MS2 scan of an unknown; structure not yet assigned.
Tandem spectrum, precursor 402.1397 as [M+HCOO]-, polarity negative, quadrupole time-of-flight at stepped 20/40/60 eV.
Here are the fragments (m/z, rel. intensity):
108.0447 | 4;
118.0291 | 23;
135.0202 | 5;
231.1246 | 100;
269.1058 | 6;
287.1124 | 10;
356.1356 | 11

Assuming [M+HCOO]-, subtracting the adduct gives 402.1397 - 44.9982 = 357.1415 Da for the neutral.
63 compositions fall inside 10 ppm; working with C15H18F3N5O2 (+0.7 ppm; RDBE 8).
My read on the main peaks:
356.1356 C15H17F3N5O2-, loss of formic acid from the adduct (CH2O2)
287.1124 C12H14F3N4O-, loss of C4H5NO3
231.1246 C12H15N4O-, loss of C4H4F3NO3
118.0291 C7H4NO-, loss of C9H15F3N4O3
108.0447 C6H6NO-, loss of C10H13F3N4O3
Each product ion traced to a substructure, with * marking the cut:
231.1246 *CN(C*)C(=O)C1CCN(c2cnccn2)CC1
108.0447 *C(=O)C1CCN(*)CC1
The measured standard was 1-[1-(pyrazin-2-yl)piperidine-4-carbonyl]-3-(2,2,2-trifluoroethyl)imidazolidin-4-one (C15H18F3N5O2), SMILES C1N(CC(F)(F)F)C(=O)CN1C(=O)C1CCN(c2cnccn2)CC1.
